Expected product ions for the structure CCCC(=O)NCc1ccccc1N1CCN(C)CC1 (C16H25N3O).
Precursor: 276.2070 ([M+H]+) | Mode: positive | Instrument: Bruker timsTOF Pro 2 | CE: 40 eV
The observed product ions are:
118.0655 511
120.0811 142
130.0662 148
131.0732 329
146.0971 999
174.1158 597
177.1393 289
189.1388 316
